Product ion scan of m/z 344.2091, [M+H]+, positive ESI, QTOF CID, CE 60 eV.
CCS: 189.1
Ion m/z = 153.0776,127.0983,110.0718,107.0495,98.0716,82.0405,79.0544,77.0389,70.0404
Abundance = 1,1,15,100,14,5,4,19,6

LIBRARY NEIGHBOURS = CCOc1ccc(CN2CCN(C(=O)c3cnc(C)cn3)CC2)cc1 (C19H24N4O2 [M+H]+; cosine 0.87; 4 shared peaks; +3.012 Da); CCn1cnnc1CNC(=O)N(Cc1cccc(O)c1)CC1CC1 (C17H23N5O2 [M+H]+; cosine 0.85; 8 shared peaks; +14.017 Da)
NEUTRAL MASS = 343.2008
FORMULA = C18H25N5O2
FRAGMENTS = 110.0718 C5H8N3+; 107.0495 C7H7O+; 98.0716 C4H8N3+; 82.0405 C3H4N3+; 79.0544 C6H7+; 77.0389 C6H5+; 70.0404 C2H4N3+
DIAGNOSTIC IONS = 107.0495 = hydroxybenzyl; 77.0389 = phenyl
GROUPS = urea, benzene ring
SMILES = CCn1cnnc1CNC(=O)NCc1ccc(OC2CCCC2)cc1
